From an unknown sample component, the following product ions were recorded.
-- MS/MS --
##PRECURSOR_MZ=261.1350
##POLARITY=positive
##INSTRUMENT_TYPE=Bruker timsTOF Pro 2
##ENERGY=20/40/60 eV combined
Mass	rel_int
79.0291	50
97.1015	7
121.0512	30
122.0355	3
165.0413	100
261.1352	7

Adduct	[M+H]+
Neutral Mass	260.1273
Precursor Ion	C13H17N4O2+
Formula	C13H16N4O2
Name	4-(cyclohexylmethyl)-3-(pyrimidin-2-yl)-4,5-dihydro-1,2,4-oxadiazol-5-one
Smiles	O=c1onc(-c2ncccn2)n1CC1CCCCC1
